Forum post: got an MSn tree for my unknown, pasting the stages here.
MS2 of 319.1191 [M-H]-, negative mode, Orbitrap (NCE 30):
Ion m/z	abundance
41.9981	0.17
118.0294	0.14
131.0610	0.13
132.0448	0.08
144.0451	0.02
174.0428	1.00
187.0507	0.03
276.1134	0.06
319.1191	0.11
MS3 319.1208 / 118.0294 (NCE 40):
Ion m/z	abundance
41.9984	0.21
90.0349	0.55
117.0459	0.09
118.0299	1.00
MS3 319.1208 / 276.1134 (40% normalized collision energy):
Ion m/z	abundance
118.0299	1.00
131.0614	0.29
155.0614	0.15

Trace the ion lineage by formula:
C18H15N4O2-, minus C11H11N3O gives C7H4NO-
C18H15N4O2-, minus CHNO gives C17H14N3O-
FORMULA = C18H16N4O2
SMILES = Cn1c(CNC(=O)Cc2noc3ccccc23)nc2ccccc21
